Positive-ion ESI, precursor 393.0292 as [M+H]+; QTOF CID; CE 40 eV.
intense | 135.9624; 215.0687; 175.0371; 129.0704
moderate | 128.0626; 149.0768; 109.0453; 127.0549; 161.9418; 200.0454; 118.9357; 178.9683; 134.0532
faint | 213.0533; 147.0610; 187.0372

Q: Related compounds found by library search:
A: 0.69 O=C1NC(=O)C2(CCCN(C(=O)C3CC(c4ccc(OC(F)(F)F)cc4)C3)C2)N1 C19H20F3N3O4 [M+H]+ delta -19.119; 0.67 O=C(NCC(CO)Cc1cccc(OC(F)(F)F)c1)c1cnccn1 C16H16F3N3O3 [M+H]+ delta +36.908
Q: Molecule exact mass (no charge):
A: 392.0209
Q: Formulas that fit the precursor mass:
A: C15H12ClF3N2O3S (+2.5 ppm), C10H12F3N2O9P (-3.4 ppm), C17H10ClF5O3 (-4.9 ppm), C12H16ClF2O8P (-5.1 ppm), C13H14FN2O7PS (-6.2 ppm); 239 CHNOPSFCl formulas within 10 ppm
Q: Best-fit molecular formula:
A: C15H12ClF3N2O3S
Q: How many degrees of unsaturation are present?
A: 9
Q: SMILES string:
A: O=C(NC1CC(c2cccc(OC(F)(F)F)c2)C1)c1snc(O)c1Cl
